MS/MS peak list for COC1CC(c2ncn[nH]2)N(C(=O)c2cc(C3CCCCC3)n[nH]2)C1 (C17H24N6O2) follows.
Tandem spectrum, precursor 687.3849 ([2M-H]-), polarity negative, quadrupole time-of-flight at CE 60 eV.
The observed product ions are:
150.067 62
167.094 42
192.114 209
268.156 34
311.163 110
343.189 999
